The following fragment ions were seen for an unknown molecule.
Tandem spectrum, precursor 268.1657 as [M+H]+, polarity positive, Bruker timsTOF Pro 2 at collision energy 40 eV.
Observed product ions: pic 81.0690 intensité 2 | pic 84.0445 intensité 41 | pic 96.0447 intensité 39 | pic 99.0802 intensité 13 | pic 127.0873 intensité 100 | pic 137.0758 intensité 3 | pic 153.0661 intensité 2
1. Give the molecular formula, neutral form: C13H21N3O3
2. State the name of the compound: 3-methyl-3-[(5-methyl-1,2-oxazol-3-yl)methyl]-1-[1-(oxolan-2-yl)ethyl]urea
3. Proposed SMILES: Cc1cc(CN(C)C(=O)NC(C)C2CCCO2)no1
